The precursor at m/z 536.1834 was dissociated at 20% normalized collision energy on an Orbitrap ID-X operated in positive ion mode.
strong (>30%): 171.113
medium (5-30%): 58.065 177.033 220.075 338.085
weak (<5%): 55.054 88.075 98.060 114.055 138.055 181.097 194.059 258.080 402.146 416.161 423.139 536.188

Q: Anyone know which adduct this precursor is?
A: [M+H]+
Q: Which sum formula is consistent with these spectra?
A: C23H29F4N3O5S
Q: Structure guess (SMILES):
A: CCC(NC(=O)C(CS(=O)(=O)CC1CC1)NC(c1ccc(F)cc1)C(F)(F)F)C(=O)C(=O)NC1CC1
